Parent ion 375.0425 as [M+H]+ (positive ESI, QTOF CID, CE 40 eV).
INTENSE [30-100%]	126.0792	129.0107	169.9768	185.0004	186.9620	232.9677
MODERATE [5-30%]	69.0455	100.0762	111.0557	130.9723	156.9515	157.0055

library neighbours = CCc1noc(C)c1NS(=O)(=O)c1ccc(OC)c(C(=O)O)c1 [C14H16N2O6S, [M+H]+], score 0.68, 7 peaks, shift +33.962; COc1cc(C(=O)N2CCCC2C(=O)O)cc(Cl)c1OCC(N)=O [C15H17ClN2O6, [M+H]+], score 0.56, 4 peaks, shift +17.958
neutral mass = 374.0339
formula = C14H15ClN2O6S
smiles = CCc1onc(C)c1NS(=O)(=O)c1cc(OC)c(C(=O)O)cc1Cl
